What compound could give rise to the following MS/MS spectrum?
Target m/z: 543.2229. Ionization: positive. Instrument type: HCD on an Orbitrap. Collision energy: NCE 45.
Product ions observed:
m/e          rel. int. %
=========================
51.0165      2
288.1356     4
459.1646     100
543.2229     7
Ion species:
[M+H]+
Proposed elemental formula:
C28H29F3N4O4
Proposed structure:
c1c(C(=O)Nc2cnc(C)c(-c3cnc(OC4CCOCC4)c(N4CCOCC4)c3)c2)cccc1C(F)(F)F
